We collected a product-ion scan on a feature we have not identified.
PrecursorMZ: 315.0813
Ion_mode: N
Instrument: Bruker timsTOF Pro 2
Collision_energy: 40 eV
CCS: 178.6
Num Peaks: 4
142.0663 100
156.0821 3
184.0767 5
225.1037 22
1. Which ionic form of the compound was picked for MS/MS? [M-H]-
2. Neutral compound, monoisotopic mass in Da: 316.0882
3. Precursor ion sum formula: C16H15N2O3S-
4. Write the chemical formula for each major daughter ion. 225.1037 C14H13N2O-; 142.0663 C10H8N-
5. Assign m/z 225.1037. C14H13N2O-
6. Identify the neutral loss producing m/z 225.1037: C2H2O2S
7. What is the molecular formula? C16H16N2O3S
8. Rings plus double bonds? 10
9. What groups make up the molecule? carboxylic acid; amide; thioether; benzene ring; pyridine
10. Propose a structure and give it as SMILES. Cc1cc(C(=O)NC2(C(=O)O)CCSC2)c2ccccc2n1
